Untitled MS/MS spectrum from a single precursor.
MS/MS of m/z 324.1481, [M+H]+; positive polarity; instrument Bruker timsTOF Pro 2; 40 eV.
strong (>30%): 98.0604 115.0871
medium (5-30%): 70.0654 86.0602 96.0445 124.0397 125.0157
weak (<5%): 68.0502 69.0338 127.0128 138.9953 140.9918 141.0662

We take [M+H]+, so the intact neutral weighs 324.1481 - 1.0073 = 323.1408 Da.
Taking C16H22ClN3O2 from the 35 candidates at 10 ppm (+2.4 ppm error, RDBE 7).
Which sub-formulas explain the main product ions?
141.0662 C6H9N2O2+, loss of C10H14ClN
125.0157 C7H6Cl+, loss of C9H17N3O2; chlorobenzyl
124.0397 C6H6NO2+, loss of C10H17ClN2
115.0871 C5H11N2O+, loss of C11H12ClNO
98.0604 C5H8NO+, loss of C11H15ClN2O
96.0445 C5H6NO+, loss of C11H17ClN2O
86.0602 C4H8NO+, loss of C12H15ClN2O
70.0654 C4H8N+, loss of C12H15ClN2O2; pyrrolinium (proline/pyrrolidine immonium)
Fragment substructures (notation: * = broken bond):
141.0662 *C(=O)N1CCC(C(N)=O)C1
124.0397 *C(=O)C1CCN(C(*)=O)C1
115.0871 *N1CCC(C(N)=O)C1
Taken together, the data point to N1-[2-(2-chlorophenyl)-2-methylpropyl]pyrrolidine-1,3-dicarboxamide (C16H22ClN3O2; CC(C)(CNC(=O)N1CCC(C(N)=O)C1)c1ccccc1Cl).
